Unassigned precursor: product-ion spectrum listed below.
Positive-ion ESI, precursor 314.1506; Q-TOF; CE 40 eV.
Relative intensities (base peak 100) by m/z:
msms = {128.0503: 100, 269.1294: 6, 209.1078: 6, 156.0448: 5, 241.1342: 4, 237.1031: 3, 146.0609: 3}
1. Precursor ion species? [M+H]+
2. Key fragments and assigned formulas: 269.1294 C16H17N2O2+; 241.1342 C15H17N2O+; 237.1031 C15H13N2O+; 209.1078 C14H13N2+; 156.0448 C10H6NO+; 128.0503 C9H6N+
3. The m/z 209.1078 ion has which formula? C14H13N2+
4. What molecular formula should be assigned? C17H19N3O3
5. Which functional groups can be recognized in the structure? amide, methoxy, benzene ring, pyridine, pyrrolidine
6. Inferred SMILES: COCC1(C(N)=O)CCCN1C(=O)c1nccc2ccccc12
